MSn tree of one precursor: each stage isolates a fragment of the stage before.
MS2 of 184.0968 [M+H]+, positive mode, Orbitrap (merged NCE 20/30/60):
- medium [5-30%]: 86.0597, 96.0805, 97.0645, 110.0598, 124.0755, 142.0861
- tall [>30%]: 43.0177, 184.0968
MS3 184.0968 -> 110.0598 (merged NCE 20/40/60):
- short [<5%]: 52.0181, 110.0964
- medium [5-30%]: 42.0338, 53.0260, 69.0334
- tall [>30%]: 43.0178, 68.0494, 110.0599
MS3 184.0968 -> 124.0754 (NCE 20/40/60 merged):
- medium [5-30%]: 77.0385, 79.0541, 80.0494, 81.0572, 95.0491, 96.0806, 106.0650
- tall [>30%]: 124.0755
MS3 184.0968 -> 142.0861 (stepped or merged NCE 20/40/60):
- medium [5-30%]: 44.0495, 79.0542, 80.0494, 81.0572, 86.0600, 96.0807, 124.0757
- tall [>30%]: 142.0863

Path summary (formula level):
C9H14NO3+ -(C3H6O2)-> C6H8NO+
C9H14NO3+ -(C2H4O2)-> C7H10NO+
C9H14NO3+ -(C2H2O)-> C7H12NO2+
1. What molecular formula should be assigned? C9H13NO3
2. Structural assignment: c1(C)noc(C)c1CC(C)C(=O)O
